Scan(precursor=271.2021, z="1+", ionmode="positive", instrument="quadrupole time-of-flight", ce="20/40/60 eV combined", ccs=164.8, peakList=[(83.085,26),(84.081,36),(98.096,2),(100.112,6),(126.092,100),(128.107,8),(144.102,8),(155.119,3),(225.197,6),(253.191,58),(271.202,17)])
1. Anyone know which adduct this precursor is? [M+H]+
2. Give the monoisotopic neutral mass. 270.1943
3. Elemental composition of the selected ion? C14H27N2O3+
4. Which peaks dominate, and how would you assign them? 253.191 C14H25N2O2+; 144.102 C7H14NO2+; 126.092 C7H12NO+; 84.081 C5H10N+; 83.085 C6H11+
5. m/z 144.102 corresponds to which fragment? C7H14NO2+
6. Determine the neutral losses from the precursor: H2O (water) to 253.191
7. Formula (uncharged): C14H26N2O3
8. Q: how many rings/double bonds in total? 3
9. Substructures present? carboxylic acid, urea, pyrrolidine
10. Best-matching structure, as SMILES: CCC(CC)(CNC(=O)N1CCCC1(C)C)C(=O)O
